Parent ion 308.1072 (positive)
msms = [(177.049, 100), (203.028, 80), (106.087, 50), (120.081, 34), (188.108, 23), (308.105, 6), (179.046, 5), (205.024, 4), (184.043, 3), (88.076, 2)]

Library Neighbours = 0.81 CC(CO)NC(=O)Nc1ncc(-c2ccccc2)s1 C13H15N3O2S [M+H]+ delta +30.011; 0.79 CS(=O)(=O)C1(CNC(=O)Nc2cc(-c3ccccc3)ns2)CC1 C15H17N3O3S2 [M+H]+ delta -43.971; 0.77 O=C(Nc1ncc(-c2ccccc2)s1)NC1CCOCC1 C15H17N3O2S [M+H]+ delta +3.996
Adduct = [M+H]+
Neutral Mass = 307.0991
Candidate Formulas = C14H17N3O3S (+2.8 ppm), C19H14FNO2 (-3.0 ppm), C11H16ClF2N5O (-4.0 ppm), C9H17F4N3O2S (+7.0 ppm); 47 CHNOPSFCl formulas within 10 ppm
Formula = C14H17N3O3S
Fragments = 203.028 C10H7N2OS+, 177.049 C9H9N2S+, 106.087 C4H12NO2+
Groups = alcohol, urea, benzene ring, thiazole
Smiles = c1ccc(-c2cnc(NC(=O)NC(C)(CO)CO)s2)cc1
Name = 3-(1,3-dihydroxy-2-methylpropan-2-yl)-1-(5-phenyl-1,3-thiazol-2-yl)urea
Instrument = Bruker timsTOF Pro 2
Collision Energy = 20 eV
Ccs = 171.9
